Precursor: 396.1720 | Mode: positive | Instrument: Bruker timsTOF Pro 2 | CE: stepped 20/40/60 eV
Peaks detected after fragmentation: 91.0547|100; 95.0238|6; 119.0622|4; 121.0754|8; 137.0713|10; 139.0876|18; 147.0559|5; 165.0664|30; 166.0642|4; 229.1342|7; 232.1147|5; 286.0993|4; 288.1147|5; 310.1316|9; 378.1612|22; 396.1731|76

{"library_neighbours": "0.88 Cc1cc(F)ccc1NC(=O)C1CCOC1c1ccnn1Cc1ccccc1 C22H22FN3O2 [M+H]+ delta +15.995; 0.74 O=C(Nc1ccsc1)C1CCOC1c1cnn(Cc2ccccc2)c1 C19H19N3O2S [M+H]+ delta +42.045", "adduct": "[M+H]+", "candidate_formulas": "C22H22FN3O3 (+0.5 ppm), C14H23F6N3O3 (+0.9 ppm), C16H24F3N3O5 (-5.3 ppm), C17H20F3N7O (-8.7 ppm); 104 CHNOPSFCl formulas within 10 ppm", "formula": "C22H22FN3O3", "neutral_losses": "H2O (water) to 378.1612", "diagnostic_ions": "91.0547 = benzyl/tropylium", "rdbe": "13", "smiles": "COc1ccc(NC(=O)C2CCOC2c2ccnn2Cc2ccccc2)cc1F"}
